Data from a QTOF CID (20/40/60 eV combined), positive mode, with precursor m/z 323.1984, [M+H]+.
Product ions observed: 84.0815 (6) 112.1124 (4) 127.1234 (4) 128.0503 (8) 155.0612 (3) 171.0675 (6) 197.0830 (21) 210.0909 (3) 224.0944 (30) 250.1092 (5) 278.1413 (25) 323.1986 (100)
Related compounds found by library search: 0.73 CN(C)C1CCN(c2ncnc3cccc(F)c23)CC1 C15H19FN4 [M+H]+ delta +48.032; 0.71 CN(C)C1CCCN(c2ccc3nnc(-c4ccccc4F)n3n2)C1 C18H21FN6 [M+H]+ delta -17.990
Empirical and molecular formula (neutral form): C18H22N6
Q: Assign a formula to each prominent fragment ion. 278.1413 C16H16N5+; 250.1092 C14H12N5+; 224.0944 C12H10N5+; 197.0830 C11H9N4+; 171.0675 C9H7N4+; 127.1234 C7H15N2+; 112.1124 C7H14N+; 84.0815 C5H10N+
Rings/DBs: 11
Which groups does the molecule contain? tertiary amine; benzene ring; pyrrolidine; pyrimidine
SMILES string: CN(C)CC1CCCN1c1cc(-c2ccccc2)nc2ncnn12
